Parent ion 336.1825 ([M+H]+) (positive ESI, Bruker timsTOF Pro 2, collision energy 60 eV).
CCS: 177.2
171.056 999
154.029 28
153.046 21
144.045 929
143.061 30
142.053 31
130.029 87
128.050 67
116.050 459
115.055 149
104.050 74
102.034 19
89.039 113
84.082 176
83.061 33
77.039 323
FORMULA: C19H21N5O
GROUPS: amide, benzene ring, piperidine, pyrazole
SMILES: Cc1cnn(C2CCN(C(=O)c3c[nH]nc3-c3ccccc3)CC2)c1
